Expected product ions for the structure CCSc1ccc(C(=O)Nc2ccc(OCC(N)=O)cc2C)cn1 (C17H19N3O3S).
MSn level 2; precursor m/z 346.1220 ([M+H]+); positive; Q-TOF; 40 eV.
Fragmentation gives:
110.007; 7 / 138.002; 26 / 138.038; 3 / 139.046; 11 / 166.033; 100 / 261.070; 5 / 289.101; 6 / 301.101; 2
